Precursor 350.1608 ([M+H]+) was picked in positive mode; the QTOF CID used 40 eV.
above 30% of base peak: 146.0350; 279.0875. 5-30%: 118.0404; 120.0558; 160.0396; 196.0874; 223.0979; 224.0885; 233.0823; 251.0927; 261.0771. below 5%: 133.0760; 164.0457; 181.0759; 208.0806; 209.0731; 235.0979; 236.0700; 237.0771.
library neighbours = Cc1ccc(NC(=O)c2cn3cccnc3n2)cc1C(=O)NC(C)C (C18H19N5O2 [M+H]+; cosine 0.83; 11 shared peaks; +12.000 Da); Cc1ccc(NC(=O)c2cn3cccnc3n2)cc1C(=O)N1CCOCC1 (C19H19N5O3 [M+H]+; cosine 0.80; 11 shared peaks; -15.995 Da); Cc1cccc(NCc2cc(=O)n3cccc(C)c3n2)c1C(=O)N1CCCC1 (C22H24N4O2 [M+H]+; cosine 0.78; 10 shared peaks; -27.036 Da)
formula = C19H19N5O2
name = N-{5-[(cyclopropylmethyl)carbamoyl]-2-methylphenyl}imidazo[1,2-a]pyrimidine-2-carboxamide
smiles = Cc1ccc(C(=O)NCC2CC2)cc1NC(=O)c1cn2cccnc2n1
